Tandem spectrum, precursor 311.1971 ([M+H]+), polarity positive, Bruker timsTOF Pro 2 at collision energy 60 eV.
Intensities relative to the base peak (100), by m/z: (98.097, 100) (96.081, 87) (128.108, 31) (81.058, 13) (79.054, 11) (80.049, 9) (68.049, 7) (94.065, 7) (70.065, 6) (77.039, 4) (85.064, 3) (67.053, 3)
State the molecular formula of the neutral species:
C16H26N2O4
Elucidated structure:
COC1CCCCN(CC(=O)N2CC3(CCCOC3)C2)C1=O
